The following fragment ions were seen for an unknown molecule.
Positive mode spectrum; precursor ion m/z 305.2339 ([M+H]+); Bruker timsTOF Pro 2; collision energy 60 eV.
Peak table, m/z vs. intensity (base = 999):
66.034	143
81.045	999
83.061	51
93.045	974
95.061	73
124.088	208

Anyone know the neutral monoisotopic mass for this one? 304.2263
Ion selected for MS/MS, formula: C17H29N4O+
Main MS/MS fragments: 124.088 C6H10N3+, 95.061 C5H7N2+, 93.045 C5H5N2+, 83.061 C4H7N2+, 81.045 C4H5N2+
Ion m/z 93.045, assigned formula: C5H5N2+
What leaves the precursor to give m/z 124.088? C11H19NO
State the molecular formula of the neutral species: C17H28N4O
Rings/DBs: 6
Functional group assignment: urea
Structure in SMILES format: CC(C)CC1(CNC(=O)N(C)Cc2cnccn2)CCCC1
